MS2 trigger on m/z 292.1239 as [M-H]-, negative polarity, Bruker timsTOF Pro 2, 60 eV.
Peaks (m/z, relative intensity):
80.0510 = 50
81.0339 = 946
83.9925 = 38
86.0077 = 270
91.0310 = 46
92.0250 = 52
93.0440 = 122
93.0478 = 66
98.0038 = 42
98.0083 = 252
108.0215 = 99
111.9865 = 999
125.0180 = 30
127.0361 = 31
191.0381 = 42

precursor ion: C13H18N5OS-
fragments: 125.0180 C5H5N2S-; 108.0215 C4H2N3O-; 98.0083 C4H4NS-; 92.0250 C4H2N3-; 86.0077 C3H4NS-; 83.9925 C3H2NS-
formula: C13H19N5OS
rdbe: 7
smiles: Cc1ncc(CNC(=O)Nc2cnn(C(C)(C)C)c2)s1
